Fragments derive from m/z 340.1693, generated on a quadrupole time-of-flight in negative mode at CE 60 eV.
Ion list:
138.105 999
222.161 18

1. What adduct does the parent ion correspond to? [M-H]-
2. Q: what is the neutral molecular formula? C16H27N3O3S
3. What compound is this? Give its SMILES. CC(C)CC(=O)Nc1cc(C(C)(C)C)nn1C1CCS(=O)(=O)C1
